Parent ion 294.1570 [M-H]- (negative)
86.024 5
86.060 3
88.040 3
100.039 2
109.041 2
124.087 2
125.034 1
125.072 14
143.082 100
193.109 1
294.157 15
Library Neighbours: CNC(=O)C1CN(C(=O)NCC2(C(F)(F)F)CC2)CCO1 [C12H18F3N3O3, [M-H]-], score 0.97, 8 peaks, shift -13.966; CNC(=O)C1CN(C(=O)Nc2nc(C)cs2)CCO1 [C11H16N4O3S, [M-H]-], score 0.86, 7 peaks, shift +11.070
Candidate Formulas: C13H21N5O3 (-0.6 ppm), C13H29NO2S2 (+1.0 ppm), C10H22FN5O4 (-4.4 ppm), C13H24ClF2N3 (+5.4 ppm); 13 CHNOPSFCl formulas within 10 ppm
Formula: C13H21N5O3
Precursor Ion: C13H20N5O3-
Smiles: CCc1cc(NC(=O)N2CCOC(C(=O)NC)C2)n(C)n1
Instrument: Bruker timsTOF Pro 2
Collision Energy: 20 eV
Ccs: 183.7
